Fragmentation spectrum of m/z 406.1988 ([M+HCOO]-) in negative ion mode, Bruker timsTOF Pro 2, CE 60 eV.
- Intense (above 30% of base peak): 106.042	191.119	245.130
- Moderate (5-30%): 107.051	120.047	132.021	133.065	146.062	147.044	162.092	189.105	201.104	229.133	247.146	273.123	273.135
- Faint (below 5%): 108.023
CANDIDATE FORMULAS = C11H29ClFN7O3 (+0.4 ppm), C19H27N3O4 (+1.2 ppm), C12H24F5N7 (-2.0 ppm); 37 CHNOPSFCl formulas within 10 ppm
FORMULA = C19H27N3O4
SMILES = O=C(CCC(=O)N1CCN(Cc2cccc(O)c2)CC1)N1CCOCC1
